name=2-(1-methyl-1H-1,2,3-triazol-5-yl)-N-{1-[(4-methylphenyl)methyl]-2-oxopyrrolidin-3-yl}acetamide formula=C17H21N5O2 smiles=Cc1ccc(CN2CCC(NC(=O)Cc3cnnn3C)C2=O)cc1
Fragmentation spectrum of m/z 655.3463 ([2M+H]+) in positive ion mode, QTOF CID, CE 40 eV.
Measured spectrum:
105.0700 | 19
135.0829 | 24
139.0871 | 14
152.1090 | 39
179.0855 | 24
300.1726 | 100
328.1777 | 68
CCS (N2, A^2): 238.2
